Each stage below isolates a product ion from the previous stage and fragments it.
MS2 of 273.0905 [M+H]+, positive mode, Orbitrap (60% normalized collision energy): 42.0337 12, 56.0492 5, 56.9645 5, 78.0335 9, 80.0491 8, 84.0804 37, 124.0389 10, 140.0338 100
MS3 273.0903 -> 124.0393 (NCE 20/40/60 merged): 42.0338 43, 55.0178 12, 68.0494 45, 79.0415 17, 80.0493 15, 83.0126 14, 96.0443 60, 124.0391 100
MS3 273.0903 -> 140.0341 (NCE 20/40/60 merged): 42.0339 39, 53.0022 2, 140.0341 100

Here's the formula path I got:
C11H17N2O4S+ -(C5H11NO2S)-> C6H6NO2+
{"formula": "C11H16N2O4S", "smiles": "Cn1cc(S(=O)(=O)N2CCCCC2)cc1C(=O)O"}
